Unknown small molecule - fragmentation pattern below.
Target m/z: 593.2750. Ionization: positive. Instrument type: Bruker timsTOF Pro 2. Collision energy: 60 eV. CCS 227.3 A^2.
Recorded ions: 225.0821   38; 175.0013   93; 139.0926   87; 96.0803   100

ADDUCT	[2M+H]+
FORMULA	C15H18F2N2O2
SMILES	O=C(NCCc1cccc(F)c1F)N1CC(O)(C2CC2)C1
